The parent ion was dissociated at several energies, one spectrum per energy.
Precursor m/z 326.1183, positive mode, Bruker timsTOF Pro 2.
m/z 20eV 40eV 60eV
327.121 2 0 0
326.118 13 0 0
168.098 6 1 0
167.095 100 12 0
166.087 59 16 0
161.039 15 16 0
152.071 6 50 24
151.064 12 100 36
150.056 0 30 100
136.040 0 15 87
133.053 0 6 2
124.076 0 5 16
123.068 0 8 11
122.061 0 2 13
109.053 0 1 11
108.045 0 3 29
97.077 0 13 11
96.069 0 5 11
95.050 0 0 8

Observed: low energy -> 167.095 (C9H13NO2+) base peak; high energy -> 150.056 (C8H8NO2+) base peak.
What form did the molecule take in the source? [M+H]+
Assigned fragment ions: 167.095 C9H13NO2+; 166.087 C9H12NO2+; 152.071 C8H10NO2+; 151.064 C8H9NO2+; 150.056 C8H8NO2+; 124.076 C7H10NO+; 123.068 C7H9NO+; 122.061 C7H8NO+
Write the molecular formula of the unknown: C14H19N3O4S
SMILES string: c1(N(C)S(=O)(=O)c2c(C)n[nH]c2C)ccc(OC)cc1OC
